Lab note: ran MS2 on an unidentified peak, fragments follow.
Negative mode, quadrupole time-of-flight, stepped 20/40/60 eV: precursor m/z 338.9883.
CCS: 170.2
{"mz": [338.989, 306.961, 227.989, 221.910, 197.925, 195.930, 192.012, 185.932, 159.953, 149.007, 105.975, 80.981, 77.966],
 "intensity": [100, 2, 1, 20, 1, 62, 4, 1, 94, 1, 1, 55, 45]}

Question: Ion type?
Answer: [M-H]-
Question: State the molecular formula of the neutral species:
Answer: C10H13ClN2O5S2
Question: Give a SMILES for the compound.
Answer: COC(=O)CCCNC(=O)c1cc(Cl)sc1S(N)(=O)=O
